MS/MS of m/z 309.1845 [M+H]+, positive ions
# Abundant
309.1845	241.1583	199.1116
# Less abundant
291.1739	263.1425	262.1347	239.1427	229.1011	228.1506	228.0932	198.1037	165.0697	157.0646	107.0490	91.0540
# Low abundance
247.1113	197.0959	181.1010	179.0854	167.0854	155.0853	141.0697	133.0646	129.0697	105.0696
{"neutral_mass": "308.1776", "formula": "C21H24O2", "precursor_ion": "C21H25O2+", "fragments": "262.1347 C19H18O+, 241.1583 C17H21O+, 199.1116 C14H15O+", "groups": "ketone; alcohol; alkyne; steroid-type tetracycle", "name": "Gestrinone", "smiles": "C#CC1(O)CCC2C3CCC4=CC(=O)CCC4=C3C=CC21CC", "instrument": "Orbitrap ID-X, MSn scans merged into one pseudo-MS2", "collision_energy": "stepped or merged NCE 20/30/40/60"}
